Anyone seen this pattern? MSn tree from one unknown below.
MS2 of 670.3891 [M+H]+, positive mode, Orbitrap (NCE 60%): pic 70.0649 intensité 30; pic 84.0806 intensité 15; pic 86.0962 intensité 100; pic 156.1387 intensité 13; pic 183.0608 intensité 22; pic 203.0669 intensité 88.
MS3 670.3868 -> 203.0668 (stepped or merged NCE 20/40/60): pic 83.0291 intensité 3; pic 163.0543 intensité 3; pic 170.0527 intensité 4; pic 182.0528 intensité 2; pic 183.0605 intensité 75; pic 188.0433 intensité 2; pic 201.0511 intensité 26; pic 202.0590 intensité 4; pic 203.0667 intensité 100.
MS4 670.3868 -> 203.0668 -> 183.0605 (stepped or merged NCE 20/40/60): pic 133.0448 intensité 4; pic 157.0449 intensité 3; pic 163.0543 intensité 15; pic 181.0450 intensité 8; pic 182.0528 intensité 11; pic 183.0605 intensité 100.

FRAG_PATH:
C35H50F2N7O4+ -(C22H41N7O4)-> C13H9F2+ -(FH)-> C13H8F+
{"formula": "C35H49F2N7O4", "class": "Carboxylic acids and derivatives / Amino acids, peptides, and analogues", "smiles": "CCC(CC)(NC(=O)C(C)C)C(=O)NC(CCCN=C(N)N)C(=O)NC1(C(=O)NC(c2ccc(F)cc2)c2ccc(F)cc2)CCCC1"}
